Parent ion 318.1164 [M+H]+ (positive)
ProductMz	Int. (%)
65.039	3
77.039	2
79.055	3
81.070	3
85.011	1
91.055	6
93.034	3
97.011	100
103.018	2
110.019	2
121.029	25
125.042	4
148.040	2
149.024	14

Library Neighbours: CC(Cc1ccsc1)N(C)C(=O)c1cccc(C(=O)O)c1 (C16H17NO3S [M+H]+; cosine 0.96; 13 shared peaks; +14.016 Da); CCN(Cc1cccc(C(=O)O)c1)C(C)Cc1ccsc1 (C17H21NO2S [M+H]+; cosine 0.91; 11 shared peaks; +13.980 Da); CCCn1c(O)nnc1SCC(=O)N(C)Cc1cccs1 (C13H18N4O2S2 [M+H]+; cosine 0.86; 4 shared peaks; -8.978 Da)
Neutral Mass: 317.1086
Formula: C17H19NO3S
Precursor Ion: C17H20NO3S+
Name: 3-{ethyl[1-(thiophen-3-yl)propan-2-yl]carbamoyl}benzoic acid
Smiles: c1(CC(C)N(CC)C(=O)c2cccc(C(=O)O)c2)ccsc1
Instrument: Bruker timsTOF Pro 2
Collision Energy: 60 eV
Ccs: 170.1
